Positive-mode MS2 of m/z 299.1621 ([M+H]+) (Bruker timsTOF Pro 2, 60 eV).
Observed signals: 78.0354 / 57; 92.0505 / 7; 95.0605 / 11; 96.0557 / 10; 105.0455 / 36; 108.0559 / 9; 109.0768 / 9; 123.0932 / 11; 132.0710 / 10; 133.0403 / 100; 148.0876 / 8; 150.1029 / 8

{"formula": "C15H18N6O", "smiles": "Cn1cc(N2CCC(NC(=O)c3cc(C#N)cn3C)C2)cn1", "name": "4-cyano-1-methyl-N-[1-(1-methyl-1H-pyrazol-4-yl)pyrrolidin-3-yl]-1H-pyrrole-2-carboxamide"}
